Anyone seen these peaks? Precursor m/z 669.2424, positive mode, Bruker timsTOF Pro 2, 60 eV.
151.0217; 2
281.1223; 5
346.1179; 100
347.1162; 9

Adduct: [2M+Na]+
Formula: C18H17N3O3
